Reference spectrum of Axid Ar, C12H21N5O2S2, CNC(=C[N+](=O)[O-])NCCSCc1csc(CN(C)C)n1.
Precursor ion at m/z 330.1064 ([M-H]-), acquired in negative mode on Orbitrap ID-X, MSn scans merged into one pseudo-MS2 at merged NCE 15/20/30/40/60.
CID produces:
strong (>30%): 187.0365 [C7H11N2S2-] 142.9866 [C5H5NS2-] 142.0619 [C5H8N3O2-] 57.9754
medium (5-30%): 141.9788 [C5H4NS2-] 116.0462 [C3H6N3O2-] 110.0068 [C5H4NS-] 60.0088 56.9802 [C2HS-] 45.9932 [NO2-]
weak (<5%): 330.1056 [C12H20N5O2S2-] 141.0490 [C6H9N2S-] 98.0068 [C4H4NS-] 55.0300 [C2H3N2-] 41.9983 [CNO-]
